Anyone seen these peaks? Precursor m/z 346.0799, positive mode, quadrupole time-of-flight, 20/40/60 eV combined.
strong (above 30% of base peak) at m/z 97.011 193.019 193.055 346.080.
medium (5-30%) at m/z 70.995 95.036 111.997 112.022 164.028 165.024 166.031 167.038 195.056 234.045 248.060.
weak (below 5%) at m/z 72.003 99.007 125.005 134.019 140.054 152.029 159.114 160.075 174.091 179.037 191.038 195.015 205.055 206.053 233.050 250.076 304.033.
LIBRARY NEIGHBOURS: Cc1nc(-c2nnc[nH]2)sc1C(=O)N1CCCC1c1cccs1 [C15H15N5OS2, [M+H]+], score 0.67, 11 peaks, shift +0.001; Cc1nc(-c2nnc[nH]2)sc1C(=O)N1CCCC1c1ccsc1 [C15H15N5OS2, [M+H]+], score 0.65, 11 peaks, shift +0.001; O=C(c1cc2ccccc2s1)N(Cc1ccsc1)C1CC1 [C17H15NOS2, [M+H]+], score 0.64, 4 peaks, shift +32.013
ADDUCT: [M+H]+
FORMULA: C15H15N5OS2
SMILES: C=CCN(Cc1cccs1)C(=O)c1sc(-c2nnc[nH]2)nc1C
